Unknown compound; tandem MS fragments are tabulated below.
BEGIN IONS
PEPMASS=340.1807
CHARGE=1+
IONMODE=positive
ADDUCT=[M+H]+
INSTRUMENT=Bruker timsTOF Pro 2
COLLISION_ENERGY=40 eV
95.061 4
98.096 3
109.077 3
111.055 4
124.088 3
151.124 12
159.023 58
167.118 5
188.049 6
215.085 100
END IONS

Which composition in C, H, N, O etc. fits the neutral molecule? C15H25N5O2S. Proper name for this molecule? N,3,5-trimethyl-1-(2-methylpropyl)-N-[2-(1H-pyrazol-1-yl)ethyl]-1H-pyrazole-4-sulfonamide. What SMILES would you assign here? Cc1nn(CC(C)C)c(C)c1S(=O)(=O)N(C)CCn1cccn1.
